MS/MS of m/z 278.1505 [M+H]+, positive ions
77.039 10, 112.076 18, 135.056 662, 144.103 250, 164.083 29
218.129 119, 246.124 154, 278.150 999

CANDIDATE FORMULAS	C14H19N3O3 (+2.1 ppm), C12H21F2N3S (+2.9 ppm), C13H24ClNO3 (-4.5 ppm), C12H16FN7 (-6.8 ppm); 11 CHNOPSFCl formulas within 10 ppm
FORMULA	C14H19N3O3
FRAGMENTS	246.124 C13H16N3O2+; 144.103 C7H14NO2+; 135.056 C7H7N2O+
SMILES	COC(=O)C1CCN(C(=O)c2cc(C3CC3)[nH]n2)CC1
NAME	methyl 1-(5-cyclopropyl-1H-pyrazole-3-carbonyl)piperidine-4-carboxylate
INSTRUMENT	Bruker timsTOF Pro 2
COLLISION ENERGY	20 eV
CCS	166.5
